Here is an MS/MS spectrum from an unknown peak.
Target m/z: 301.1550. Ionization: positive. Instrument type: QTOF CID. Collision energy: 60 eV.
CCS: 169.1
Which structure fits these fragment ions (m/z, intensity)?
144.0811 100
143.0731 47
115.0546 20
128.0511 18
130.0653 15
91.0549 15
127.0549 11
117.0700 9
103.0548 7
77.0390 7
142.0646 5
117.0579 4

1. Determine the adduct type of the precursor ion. [M+H]+
2. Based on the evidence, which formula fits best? C17H20N2O3
3. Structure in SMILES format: Cc1cn(CC(=O)N2CCCC(C(=O)O)C2)c2ccccc12
